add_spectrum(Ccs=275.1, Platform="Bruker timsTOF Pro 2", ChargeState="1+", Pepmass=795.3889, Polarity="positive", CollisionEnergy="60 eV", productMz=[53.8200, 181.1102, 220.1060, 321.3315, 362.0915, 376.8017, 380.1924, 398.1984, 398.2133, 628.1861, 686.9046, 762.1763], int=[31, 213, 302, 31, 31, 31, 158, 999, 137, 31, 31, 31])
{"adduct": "[2M+H]+", "formula": "C21H24FN5O2", "rdbe": "12", "smiles": "Cc1nc2cc(O)nn2c(C)c1CCC(=O)N1CCN(c2ccccc2F)CC1"}
